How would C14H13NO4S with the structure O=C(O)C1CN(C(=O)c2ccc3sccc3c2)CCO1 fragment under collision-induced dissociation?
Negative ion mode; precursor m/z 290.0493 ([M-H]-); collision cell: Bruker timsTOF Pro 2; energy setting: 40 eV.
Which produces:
133.011	999	C8H5S-
172.024	39
175.024	36
176.999	55
190.034	74	C10H8NOS-
202.033	218	C11H8NOS-
218.027	201	C11H8NO2S-
220.044	268	C11H10NO2S-
Collision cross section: 166.4
